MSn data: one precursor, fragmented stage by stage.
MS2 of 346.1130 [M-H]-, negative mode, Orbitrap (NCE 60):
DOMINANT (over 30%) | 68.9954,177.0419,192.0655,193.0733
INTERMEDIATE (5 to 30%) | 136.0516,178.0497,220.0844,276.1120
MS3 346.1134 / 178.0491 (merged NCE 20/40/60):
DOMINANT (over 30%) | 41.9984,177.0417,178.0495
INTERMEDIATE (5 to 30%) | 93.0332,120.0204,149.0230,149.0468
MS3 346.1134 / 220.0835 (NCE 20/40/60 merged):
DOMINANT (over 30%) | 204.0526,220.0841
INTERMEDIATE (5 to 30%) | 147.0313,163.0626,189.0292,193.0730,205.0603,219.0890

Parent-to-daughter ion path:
C13H15F3N5O3-, minus C4H5F3O gives C9H10N5O2-
Which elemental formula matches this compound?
C13H16F3N5O3
Inferred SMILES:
Cn1c(=O)c2[nH]c(CN3CCC(O)(C(F)(F)F)C3)nc2n(C)c1=O
